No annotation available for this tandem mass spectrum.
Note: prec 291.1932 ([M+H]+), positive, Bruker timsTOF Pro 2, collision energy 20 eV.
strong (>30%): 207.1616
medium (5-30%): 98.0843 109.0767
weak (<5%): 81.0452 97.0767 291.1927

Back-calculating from [M+H]+, 291.1932 - 1.0073 yields a neutral mass of 290.1859 Da.
We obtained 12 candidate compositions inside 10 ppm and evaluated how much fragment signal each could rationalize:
C14H22N6O +1.4 ppm, 100%
C11H23FN6O2 -2.5 ppm, 100%
C14H30N2S2 +3.0 ppm, 18%
C12H27N4O2P -4.3 ppm, 100%
C13H27ClN4O -4.9 ppm, 81%
Coverage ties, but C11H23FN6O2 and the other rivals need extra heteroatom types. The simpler C14H22N6O is right (+1.4 ppm; RDBE 7).
Fragment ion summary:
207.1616 C11H19N4+, loss of C3H4N2O
109.0767 C6H9N2+, loss of C8H14N4O
98.0843 C5H10N2+, loss of C9H13N4O
The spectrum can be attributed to 4-[(1-ethyl-1H-pyrazol-5-yl)methyl]-1-methyl-2-(3-methyl-1,2,4-oxadiazol-5-yl)piperazine, C14H22N6O, CCn1nccc1CN1CCN(C)C(c2nc(C)no2)C1.
